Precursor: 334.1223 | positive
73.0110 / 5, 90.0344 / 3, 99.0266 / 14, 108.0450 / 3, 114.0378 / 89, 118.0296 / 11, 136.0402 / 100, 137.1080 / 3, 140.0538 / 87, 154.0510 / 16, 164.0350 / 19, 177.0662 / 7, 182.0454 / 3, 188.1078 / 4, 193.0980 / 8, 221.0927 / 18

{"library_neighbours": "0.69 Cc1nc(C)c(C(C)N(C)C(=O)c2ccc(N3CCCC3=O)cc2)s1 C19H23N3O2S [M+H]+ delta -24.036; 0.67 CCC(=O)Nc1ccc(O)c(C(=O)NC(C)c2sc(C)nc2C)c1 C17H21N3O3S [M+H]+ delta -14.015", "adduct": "[M+H]+", "neutral_mass": "333.1147", "formula": "C16H19N3O3S", "fragments": "221.0927 C11H13N2O3+, 193.0980 C10H13N2O2+, 177.0662 C9H9N2O2+, 164.0350 C8H6NO3+, 140.0538 C7H10NS+, 136.0402 C7H6NO2+, 118.0296 C7H4NO+, 114.0378 C5H8NS+", "rdbe": "9", "groups": "carboxylic acid, amide, pyridine, thiazole", "smiles": "OC(=O)c1ccc(C(=O)N(C)C(C)c2sc(C)nc2C)nc1C", "name": "6-{[1-(2,4-dimethyl-1,3-thiazol-5-yl)ethyl](methyl)carbamoyl}-2-methylpyridine-3-carboxylic acid", "instrument": "Bruker timsTOF Pro 2", "collision_energy": "40 eV", "ccs": "182.3"}
